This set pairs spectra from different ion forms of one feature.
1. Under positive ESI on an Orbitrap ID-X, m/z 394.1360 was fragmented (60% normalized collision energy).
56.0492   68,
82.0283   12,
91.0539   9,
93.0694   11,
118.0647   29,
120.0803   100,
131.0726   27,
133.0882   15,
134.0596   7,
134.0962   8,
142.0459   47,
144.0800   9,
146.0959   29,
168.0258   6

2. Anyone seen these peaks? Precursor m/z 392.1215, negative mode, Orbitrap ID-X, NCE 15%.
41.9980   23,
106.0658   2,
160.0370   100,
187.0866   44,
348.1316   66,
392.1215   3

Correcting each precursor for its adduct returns 393.1287 from 394.1360 as [M+H]+, 393.1288 from 392.1215 as [M-H]-.
formula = C19H18F3N3O3
fragments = from the [M-H]- precursor, 348.1316 C18H17F3N3O-; 187.0866 C11H11N2O-; 160.0370 C7H5F3N-; 41.9980 CNO-
smiles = Cc1ccc(N2CC(CNC(=O)Nc3ccccc3C(F)(F)F)OC2=O)cc1
